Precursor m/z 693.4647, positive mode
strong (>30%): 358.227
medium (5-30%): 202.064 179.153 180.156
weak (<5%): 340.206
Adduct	[2M+Na]+
Formula	C19H30FN3O
Rdbe	6
Groups	tertiary amine, urea, benzene ring, aryl fluoride
Smiles	C(c1ccc(F)cc1)C(C)NC(=O)N1CCCN(C(C)(C)C)CC1
Instrument	Bruker timsTOF Pro 2
Collision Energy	40 eV
Ccs	258.3
